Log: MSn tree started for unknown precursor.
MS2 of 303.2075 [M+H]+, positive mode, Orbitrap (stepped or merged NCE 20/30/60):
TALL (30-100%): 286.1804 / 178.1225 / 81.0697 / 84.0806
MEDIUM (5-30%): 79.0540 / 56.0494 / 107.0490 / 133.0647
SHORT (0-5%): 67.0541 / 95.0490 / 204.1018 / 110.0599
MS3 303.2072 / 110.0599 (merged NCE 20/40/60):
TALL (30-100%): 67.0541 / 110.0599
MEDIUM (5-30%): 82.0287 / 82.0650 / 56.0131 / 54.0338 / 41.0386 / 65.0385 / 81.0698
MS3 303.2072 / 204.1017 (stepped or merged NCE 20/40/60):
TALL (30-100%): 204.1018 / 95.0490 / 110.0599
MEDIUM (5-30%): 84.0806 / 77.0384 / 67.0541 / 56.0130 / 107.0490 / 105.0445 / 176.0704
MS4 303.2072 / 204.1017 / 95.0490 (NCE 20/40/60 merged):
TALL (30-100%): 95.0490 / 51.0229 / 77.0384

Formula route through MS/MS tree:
C18H27N2O2+, minus C12H19NO gives C6H8NO+
C18H27N2O2+, minus C6H13N gives C12H14NO2+, minus C6H7NO gives C6H7O+
Question: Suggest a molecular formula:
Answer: C18H26N2O2
Question: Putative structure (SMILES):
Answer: NC1CCC(C(=O)N2CCC(Oc3ccccc3)CC2)CC1
